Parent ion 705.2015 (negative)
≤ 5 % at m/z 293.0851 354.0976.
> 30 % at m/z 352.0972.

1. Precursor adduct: [2M-H]-
2. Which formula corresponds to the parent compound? C15H19N3O5S
3. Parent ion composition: C30H37N6O10S2-
4. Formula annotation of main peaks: 352.0972 C15H18N3O5S-
5. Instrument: Bruker timsTOF Pro 2
6. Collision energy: 40 eV
7. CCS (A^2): 238.6
